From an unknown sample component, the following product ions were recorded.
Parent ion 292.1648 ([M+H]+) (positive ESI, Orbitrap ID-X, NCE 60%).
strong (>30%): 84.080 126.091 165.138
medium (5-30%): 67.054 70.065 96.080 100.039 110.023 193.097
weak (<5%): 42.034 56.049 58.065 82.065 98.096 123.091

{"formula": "C15H21N3O3", "groups": "amide, pyrrolidine", "smiles": "CC(=O)N(CC1CCCN1C(=O)Cc1ccon1)C1CC1"}
